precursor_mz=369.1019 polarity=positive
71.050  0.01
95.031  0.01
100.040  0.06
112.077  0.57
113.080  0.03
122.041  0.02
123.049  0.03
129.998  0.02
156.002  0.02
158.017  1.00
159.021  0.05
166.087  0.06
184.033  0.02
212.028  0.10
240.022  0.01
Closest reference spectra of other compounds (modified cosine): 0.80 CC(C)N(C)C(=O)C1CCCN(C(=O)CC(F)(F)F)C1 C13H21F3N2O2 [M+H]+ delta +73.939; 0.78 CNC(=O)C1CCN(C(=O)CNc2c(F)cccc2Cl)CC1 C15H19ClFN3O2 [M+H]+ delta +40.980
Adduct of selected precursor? [M+H]+
Write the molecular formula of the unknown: C17H18ClFN2O4
Write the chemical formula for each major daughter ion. 212.028 C10H8ClFNO+, 158.017 C7H6ClFN+, 112.077 C6H10NO+, 100.040 C4H6NO2+
Groups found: carboxylic acid, amide, lactam, benzene ring, aryl fluoride, aryl chloride
Candidate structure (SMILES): O=C(O)CC1CC(NC(=O)C2CC(=O)N(c3ccc(Cl)c(F)c3)C2)C1
Which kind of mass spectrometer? Bruker timsTOF Pro 2
Energy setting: 40 eV
Collision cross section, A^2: 189.1
